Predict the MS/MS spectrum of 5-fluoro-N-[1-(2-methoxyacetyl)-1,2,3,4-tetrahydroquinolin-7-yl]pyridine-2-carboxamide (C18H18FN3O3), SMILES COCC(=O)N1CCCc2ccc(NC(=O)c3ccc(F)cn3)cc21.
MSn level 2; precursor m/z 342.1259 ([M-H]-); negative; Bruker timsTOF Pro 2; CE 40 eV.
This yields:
**strong** 342.1250 [C18H17FN3O3-] 270.1048 [C15H13FN3O-] 173.0722 [C10H9N2O-]
**medium** 268.0891 [C15H11FN3O-] 245.0931 [C13H13N2O3-] 173.0353 171.0562 [C10H7N2O-] 96.0255 [C5H3FN-] 76.0189 [C5H2N-]
**weak** 268.1060 242.1113 [C14H13FN3-] 242.0725 169.0412
Collision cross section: 185.3
